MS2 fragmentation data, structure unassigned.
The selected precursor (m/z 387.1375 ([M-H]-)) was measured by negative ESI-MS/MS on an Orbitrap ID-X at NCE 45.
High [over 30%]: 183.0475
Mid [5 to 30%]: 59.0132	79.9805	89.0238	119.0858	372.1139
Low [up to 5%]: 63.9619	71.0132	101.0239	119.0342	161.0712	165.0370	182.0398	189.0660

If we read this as [M-H]-, the neutral should be 387.1375 + 1.0073 = 388.1448 Da.
63 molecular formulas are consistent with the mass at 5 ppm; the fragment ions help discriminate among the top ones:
C14H25N6O3PS +0.3 ppm, 90%
C20H24N2O4S -2.3 ppm, 100%
C11H26FN6O4PS -2.6 ppm, 97%
C12H26ClFN6O3S -3.1 ppm, 94%
Going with C20H24N2O4S here - most fragments fit it, -2.3 ppm off, RDBE 10.
Fragment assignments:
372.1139 C19H20N2O4S-, loss of a methyl radical (CH3)
189.0660 C10H9N2O2-, loss of C10H14O2S
183.0475 C9H11O2S-, loss of C11H12N2O2
119.0858 C9H11-, loss of C11H12N2O4S
79.9805 H2NO2S-, loss of C20H21NO2
These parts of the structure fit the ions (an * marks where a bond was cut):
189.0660 *Nc1ccc(O*)c(N2CCCC2=O)c1
183.0475 *S(=O)(=O)c1c(C)cc(C)cc1C
119.0858 *c1c(C)cc(C)cc1C
79.9805 *NS(*)(=O)=O
Annotation: COc1ccc(NS(=O)(=O)c2c(C)cc(C)cc2C)cc1N1CCCC1=O, C20H24N2O4S
